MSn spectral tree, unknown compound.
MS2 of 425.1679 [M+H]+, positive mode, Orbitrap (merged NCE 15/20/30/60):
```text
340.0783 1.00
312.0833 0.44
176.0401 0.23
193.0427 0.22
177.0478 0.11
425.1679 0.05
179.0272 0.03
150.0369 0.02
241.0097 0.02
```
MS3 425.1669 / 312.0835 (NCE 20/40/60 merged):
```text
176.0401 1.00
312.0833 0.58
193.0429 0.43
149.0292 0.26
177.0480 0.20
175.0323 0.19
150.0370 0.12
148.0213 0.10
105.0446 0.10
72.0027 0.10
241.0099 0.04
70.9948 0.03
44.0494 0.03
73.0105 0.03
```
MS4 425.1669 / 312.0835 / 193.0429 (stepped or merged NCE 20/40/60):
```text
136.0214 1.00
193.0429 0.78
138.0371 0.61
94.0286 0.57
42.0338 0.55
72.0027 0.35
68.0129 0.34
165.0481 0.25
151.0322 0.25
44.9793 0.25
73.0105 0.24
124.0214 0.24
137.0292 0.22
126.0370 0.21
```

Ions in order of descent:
C19H29N4O3S2+, minus C6H11NO gives C13H18N3O2S2+, minus C4H9NOS gives C9H9N2OS+
Question: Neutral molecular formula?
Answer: C19H28N4O3S2
Question: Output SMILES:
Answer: CCCN(C)S(=O)(=O)c1cc(-c2nc(C)cs2)n(CC(=O)N2CCCCC2)c1
Question: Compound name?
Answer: N-METHYL-5-(4-METHYL-1,3-THIAZOL-2-YL)-1-[2-OXO-2-(PIPERIDIN-1-YL)ETHYL]-N-PROPYL-1H-PYRROLE-3-SULFONAMIDE
